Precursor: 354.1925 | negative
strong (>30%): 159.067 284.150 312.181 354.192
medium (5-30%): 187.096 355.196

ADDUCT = [M-H]-
FORMULA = C19H25N5O2
FRAGMENTS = 312.181 C17H22N5O-; 284.150 C15H18N5O-; 159.067 C8H7N4-
SMILES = c1cc2nnc(C3CCC3)n2cc1NC(=O)C(NC(C)=O)C1CCCC1
INSTRUMENT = Bruker timsTOF Pro 2
COLLISION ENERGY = 20/40/60 eV combined
CCS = 215.2
